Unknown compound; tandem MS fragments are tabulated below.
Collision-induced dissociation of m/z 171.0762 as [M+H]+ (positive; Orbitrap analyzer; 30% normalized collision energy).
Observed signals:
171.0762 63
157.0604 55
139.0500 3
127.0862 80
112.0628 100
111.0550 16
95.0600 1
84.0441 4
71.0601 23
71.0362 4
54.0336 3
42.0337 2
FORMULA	C7H10N2O3
SMILES	COc1c(C(=O)O)c(C)nn1C
NAME	5-methoxy-1,3-dimethyl-1H-pyrazole-4-carboxylic acid
